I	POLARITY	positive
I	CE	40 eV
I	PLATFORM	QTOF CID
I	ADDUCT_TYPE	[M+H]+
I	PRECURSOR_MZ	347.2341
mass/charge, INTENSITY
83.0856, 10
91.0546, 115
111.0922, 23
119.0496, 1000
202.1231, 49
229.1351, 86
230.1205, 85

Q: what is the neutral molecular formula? C20H30N2O3. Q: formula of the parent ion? C20H31N2O3+. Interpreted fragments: 230.1205 C14H16NO2+, 229.1351 C14H17N2O+, 202.1231 C13H16NO+, 119.0496 C8H7O+, 91.0546 C7H7+. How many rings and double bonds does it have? 7. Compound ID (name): N-(1-hydroxy-3-methylpentan-3-yl)-1-(4-methylbenzoyl)piperidine-3-carboxamide. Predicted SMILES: CCC(C)(CCO)NC(=O)C1CCCN(C(=O)c2ccc(C)cc2)C1.
